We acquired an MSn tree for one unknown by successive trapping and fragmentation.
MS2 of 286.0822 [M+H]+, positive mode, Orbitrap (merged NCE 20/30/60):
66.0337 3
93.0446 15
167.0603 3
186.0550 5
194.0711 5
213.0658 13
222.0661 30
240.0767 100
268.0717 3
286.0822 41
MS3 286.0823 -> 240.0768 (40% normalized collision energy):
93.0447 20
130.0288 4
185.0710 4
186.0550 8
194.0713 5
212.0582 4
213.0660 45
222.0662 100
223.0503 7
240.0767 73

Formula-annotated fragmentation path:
C14H12N3O4+ -(CH2O2)-> C13H10N3O2+
Question: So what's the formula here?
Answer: C14H11N3O4
Question: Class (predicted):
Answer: Organic acids and derivatives > Carboxylic acids and derivatives > Amino acids, peptides, and analogues
Question: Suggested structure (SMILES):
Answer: O=C(O)C(Cc1cnc[nH]1)N1C(=O)c2ccccc2C1=O
Question: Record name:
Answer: phathalic-anhydride L-histidine
